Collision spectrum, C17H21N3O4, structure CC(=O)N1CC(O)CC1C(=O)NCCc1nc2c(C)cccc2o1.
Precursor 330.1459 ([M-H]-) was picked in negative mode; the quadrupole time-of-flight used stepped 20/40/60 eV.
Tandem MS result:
# 30-100%
129.0672 [C5H9N2O2-], 171.0770 [C7H11N2O3-]
# 5-30%
111.0559 [C5H7N2O-], 146.0615 [C9H8NO-]
# 0-5%
144.0447 [C9H6NO-], 145.0593, 146.0573, 146.0715, 154.0496 [C7H8NO3-]
Collision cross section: 183.9
